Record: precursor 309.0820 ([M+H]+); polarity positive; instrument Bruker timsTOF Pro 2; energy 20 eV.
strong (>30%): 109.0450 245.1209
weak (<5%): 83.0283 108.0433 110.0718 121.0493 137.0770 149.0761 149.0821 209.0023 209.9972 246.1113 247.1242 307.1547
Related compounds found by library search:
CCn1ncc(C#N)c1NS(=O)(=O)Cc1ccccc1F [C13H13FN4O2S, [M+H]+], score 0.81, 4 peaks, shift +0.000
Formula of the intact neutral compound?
C13H13FN4O2S
What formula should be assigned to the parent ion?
C13H14FN4O2S+
Top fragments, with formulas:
109.0450 C7H6F+
Structure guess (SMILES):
CCn1ncc(C#N)c1NS(=O)(=O)Cc1cccc(F)c1
